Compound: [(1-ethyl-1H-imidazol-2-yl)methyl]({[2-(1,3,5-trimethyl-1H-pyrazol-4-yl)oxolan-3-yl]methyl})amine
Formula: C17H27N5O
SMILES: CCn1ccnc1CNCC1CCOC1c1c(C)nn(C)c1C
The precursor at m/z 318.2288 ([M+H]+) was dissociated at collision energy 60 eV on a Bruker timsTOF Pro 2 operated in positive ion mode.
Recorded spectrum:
strong (>30%): 109.0767 [C6H9N2+] 81.0449 [C4H5N2+]
medium (5-30%): 123.0911 [C7H11N2+]
weak (<5%): 97.0773 [C5H9N2+] 111.0926 [C6H11N2+]
